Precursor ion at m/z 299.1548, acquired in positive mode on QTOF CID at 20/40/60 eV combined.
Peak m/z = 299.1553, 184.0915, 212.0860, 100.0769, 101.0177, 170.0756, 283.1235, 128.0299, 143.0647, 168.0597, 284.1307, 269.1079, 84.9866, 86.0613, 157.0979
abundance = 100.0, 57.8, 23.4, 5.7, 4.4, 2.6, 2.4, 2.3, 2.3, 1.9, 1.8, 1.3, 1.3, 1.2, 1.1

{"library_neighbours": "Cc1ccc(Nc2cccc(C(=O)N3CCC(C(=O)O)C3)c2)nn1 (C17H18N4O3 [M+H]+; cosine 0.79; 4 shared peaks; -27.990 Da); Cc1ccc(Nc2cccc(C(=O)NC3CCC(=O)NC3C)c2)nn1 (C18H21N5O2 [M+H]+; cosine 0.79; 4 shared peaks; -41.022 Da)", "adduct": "[M+H]+", "formula": "C13H22N4O2S", "neutral_losses": "C4H9NO (morpholine) to 212.0860", "diagnostic_ions": "100.0769 = methylene-morpholinium", "groups": "amide, morpholine", "smiles": "CN(CC(=O)N1CCOCC1)c1nc(C(C)(C)C)ns1"}
